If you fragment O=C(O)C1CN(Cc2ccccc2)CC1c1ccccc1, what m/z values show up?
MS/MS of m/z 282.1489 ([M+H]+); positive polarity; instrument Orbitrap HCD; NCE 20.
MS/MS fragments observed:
91.054 54
172.076 2
190.086 7
264.139 11
282.149 100
